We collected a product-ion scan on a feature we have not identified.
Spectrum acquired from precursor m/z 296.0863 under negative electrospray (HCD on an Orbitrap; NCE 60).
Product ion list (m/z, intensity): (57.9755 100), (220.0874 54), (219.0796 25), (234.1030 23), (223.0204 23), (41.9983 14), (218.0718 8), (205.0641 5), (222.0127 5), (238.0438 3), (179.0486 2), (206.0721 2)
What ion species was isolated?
[M-H]-
What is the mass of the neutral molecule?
297.0936
Formula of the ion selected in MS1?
C16H14N3OS-
Assigned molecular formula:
C16H15N3OS
Chemical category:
Benzoxazines
Functional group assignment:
aniline nitrogen; nitrile; benzene ring
Suggested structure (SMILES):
Cn1c(C#N)ccc1-c1ccc2c(c1)C(C)(C)OC(=S)N2
Compound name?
Tanaproget
